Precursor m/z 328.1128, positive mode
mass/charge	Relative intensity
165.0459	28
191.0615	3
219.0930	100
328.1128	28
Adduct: [M+H]+
Formula: C14H18FN3O3S
Precursor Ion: C14H19FN3O3S+
Fragments: 219.0930 C12H12FN2O+; 165.0459 C8H6FN2O+
Groups: sulfonamide; benzene ring; piperidine; aryl fluoride
Smiles: CN(C1CCN(c2nc3ccc(F)cc3o2)CC1)S(C)(=O)=O
Name: N-[1-(6-fluoro-1,3-benzoxazol-2-yl)piperidin-4-yl]-N-methylmethanesulfonamide
Instrument: Orbitrap ID-X
Collision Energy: 30% (normalized)
